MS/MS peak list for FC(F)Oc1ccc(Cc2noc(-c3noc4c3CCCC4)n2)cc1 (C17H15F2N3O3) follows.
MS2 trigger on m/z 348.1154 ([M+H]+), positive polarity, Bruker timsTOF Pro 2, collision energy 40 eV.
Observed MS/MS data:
Large, above 30% of base peak: 107.0500	157.0456. Medium, 5-30%: 147.0563	150.0562	175.0515	225.0477. Small, below 5%: 77.0394	129.0457	172.0581	183.0503	197.0528	198.0606.
CCS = 182.1
